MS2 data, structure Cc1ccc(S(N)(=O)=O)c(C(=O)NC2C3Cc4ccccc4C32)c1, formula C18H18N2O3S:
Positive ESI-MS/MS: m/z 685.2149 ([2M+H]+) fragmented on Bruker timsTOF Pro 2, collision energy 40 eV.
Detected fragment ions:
mass: [129.0706, 134.0606, 198.0226]
ab: [63, 13, 100]
Collision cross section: 291.0
